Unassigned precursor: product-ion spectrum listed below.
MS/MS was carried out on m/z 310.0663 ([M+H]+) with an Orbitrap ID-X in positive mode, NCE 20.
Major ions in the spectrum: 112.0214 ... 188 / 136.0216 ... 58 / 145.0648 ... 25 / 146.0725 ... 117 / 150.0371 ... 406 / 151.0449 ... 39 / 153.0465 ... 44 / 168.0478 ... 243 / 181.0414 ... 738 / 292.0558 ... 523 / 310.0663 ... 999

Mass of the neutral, [M+H]+ basis: 310.0663 - 1.0073 = 309.0590 Da
formula_candidates=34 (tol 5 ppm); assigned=C15H16ClNO2S; error=0.0 ppm; rdbe=8
Working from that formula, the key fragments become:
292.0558 C15H15ClNOS+, loss of water (H2O)
181.0414 C10H10ClO+, loss of C5H7NOS
168.0478 C8H10NOS+, loss of C7H7ClO
153.0465 C9H10Cl+, loss of C6H7NO2S
151.0449 C8H9NS+, loss of C7H8ClO2
150.0371 C8H8NS+, loss of C7H9ClO2
136.0216 C7H6NS+, loss of C8H11ClO2
112.0214 C5H6NS+, loss of C10H11ClO2
Assign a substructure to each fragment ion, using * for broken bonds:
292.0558 *C(COc1ccc(Cl)c(C)c1)CSc1ccccn1
181.0414 *CC(*)COc1ccc(Cl)c(C)c1
168.0478 *CC(O)CSc1ccccn1
151.0449 *CC(*)CSc1ccccn1
Note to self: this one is Cc1cc(OCC(O)CSc2ccccn2)ccc1Cl, C15H16ClNO2S.
